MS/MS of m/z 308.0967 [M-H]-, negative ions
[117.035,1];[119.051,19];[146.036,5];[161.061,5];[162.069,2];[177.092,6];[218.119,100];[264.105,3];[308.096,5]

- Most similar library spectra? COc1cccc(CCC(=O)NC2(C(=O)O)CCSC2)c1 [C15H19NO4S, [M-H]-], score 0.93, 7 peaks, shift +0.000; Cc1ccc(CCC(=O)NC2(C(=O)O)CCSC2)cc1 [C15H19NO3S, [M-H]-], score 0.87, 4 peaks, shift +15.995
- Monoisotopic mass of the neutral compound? 309.1035
- Which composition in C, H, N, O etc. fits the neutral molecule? C15H19NO4S
- Determine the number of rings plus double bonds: 7
- Structure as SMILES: COc1ccc(CCC(=O)NC2(C(=O)O)CCSC2)cc1
- Instrument: Bruker timsTOF Pro 2
- Energy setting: stepped 20/40/60 eV
- CCS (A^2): 176.5
